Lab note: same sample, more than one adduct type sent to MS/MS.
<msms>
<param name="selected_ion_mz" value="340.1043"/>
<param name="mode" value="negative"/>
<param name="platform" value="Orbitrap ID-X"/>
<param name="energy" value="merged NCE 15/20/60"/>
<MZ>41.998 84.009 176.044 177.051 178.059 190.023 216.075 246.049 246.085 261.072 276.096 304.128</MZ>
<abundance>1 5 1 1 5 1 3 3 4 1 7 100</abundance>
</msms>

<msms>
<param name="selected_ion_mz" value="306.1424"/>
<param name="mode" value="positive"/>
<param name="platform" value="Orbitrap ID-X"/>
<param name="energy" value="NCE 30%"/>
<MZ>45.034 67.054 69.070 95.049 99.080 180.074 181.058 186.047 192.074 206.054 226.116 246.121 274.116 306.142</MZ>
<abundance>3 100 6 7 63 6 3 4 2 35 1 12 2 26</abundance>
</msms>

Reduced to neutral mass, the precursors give 305.1349 from 340.1043 as [M+Cl]-, 305.1351 from 306.1424 as [M+H]+.
Anyone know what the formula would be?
C13H18F3N3O2
Key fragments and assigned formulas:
from the [M+Cl]- precursor, 304.128 C13H17F3N3O2-; 276.096 C11H13F3N3O2-; 178.059 C6H7F3N3-
Resolved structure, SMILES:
c1(C(F)(F)F)nn(C)c(NC(=O)C2(COC)CCC2)c1C
